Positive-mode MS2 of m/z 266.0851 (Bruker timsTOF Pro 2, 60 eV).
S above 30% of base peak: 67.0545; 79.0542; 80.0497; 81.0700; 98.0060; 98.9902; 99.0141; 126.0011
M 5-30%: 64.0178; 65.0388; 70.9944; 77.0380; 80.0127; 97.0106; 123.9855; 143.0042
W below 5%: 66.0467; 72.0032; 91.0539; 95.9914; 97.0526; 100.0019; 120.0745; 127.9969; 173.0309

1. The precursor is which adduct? [M+H]+
2. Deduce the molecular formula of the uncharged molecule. C13H15NO3S
3. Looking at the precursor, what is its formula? C13H16NO3S+
4. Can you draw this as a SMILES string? COC(=O)c1csc(NC(=O)CC2C=CCC2)c1
